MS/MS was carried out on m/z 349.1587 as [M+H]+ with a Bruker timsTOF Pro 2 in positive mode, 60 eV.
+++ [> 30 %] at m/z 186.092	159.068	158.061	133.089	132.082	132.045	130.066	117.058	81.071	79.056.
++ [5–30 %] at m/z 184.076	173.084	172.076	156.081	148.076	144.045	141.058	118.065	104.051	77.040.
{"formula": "C18H24N2O3S", "rdbe": "8", "groups": "amide, sulfonamide, benzene ring", "name": "1-(cyclohex-3-ene-1-carbonyl)-N,N-dimethyl-1,2,3,4-tetrahydroquinoline-6-sulfonamide", "smiles": "CN(C)S(=O)(=O)c1ccc2c(c1)CCCN2C(=O)C1CC=CCC1"}
